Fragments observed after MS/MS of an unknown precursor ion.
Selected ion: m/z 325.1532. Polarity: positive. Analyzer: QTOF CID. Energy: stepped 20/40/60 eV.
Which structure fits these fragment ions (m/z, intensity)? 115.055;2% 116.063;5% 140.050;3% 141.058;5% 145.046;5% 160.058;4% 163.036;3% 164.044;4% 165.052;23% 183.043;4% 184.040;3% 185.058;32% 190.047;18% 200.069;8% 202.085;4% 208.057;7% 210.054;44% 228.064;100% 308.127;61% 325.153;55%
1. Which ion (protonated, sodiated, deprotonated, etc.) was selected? [M+H]+
2. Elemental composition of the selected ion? C17H20F3N2O+
3. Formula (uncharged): C17H19F3N2O
4. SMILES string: NC1CC(C(=O)N2CCc3ccc(C(F)(F)F)cc3C2)C2CC12
